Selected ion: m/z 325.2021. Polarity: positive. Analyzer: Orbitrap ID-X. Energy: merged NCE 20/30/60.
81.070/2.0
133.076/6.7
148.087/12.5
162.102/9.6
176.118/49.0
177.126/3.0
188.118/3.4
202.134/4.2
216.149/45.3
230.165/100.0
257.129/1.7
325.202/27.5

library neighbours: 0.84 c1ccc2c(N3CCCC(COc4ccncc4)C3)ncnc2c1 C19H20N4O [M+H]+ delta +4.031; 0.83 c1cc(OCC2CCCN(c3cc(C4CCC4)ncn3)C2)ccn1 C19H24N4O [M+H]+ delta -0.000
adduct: [M+H]+
formula: C19H24N4O
fragments: 230.165 C14H20N3+; 216.149 C13H18N3+; 202.134 C12H16N3+; 188.118 C11H14N3+; 176.118 C10H14N3+; 162.102 C9H12N3+; 148.087 C8H10N3+; 133.076 C8H9N2+
smiles: Cc1nc2c(c(N3CCCC(COc4ccncc4)C3)n1)CCC2
